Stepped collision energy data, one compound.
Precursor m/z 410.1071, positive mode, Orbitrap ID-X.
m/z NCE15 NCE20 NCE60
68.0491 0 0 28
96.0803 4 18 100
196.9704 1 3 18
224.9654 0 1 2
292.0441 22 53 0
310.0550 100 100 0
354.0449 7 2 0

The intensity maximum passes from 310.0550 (C13H17BrN3O+) at low energy to 96.0803 (C6H10N+) at high energy.
1. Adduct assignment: [M+H]+
2. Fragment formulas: 310.0550 C13H17BrN3O+; 292.0441 C13H15BrN3+; 196.9704 C7H6BrN2+; 96.0803 C6H10N+; 68.0491 C4H6N+
3. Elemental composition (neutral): C18H24BrN3O3
4. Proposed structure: CC(C)(C)OC(=O)N1C2CCC(C2)C1C(=O)Nc1ccc(Br)cc1N
